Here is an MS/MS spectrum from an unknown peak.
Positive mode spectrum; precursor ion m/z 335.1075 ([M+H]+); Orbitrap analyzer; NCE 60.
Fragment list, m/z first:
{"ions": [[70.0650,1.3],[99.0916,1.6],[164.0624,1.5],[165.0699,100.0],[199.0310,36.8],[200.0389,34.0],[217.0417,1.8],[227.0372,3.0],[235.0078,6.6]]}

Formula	C18H20Cl2N2
Smiles	CN1CCN(C(c2cccc(Cl)c2)c2ccccc2Cl)CC1
Name	1-[(2-Chlorophenyl)(3-chlorophenyl)methyl]-4-methylpiperazine
